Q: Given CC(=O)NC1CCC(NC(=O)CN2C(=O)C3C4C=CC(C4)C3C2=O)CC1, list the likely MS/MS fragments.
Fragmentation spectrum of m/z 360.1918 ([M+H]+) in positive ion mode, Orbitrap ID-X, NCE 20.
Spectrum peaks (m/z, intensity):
peak 360.1911 23 C19H26N3O4+
peak 301.1547 5 C17H21N2O3+
peak 294.1447 86 C14H20N3O4+
peak 235.1075 11 C12H15N2O3+
peak 221.0918 3 C11H13N2O3+
peak 204.0653 5 C11H10NO3+
peak 140.1067 100 C8H14NO+
peak 60.0442 6 C2H6NO+
